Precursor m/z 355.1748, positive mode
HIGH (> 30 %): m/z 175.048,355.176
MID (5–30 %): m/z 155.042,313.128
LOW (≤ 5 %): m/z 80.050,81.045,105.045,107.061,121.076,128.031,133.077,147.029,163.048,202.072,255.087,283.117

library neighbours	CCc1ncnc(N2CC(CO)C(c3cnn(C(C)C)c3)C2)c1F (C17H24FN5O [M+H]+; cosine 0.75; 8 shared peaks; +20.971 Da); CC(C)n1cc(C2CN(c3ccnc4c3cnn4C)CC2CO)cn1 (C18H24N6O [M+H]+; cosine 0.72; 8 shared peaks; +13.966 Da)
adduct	[M+H]+
formula	C17H21F3N4O
fragments	313.128 C14H16F3N4O+; 175.048 C7H6F3N2+; 155.042 C7H5F2N2+; 107.061 C6H7N2+
groups	alcohol, pyridine, pyrrolidine, pyrazole, trifluoromethyl
smiles	CC(C)n1cc(C2CN(c3ccnc(C(F)(F)F)c3)CC2CO)cn1
name	[(3S,4R)-4-[1-(propan-2-yl)-1H-pyrazol-4-yl]-1-[2-(trifluoromethyl)pyridin-4-yl]pyrrolidin-3-yl]methanol
instrument	Bruker timsTOF Pro 2
collision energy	20/40/60 eV combined
ccs	188.6
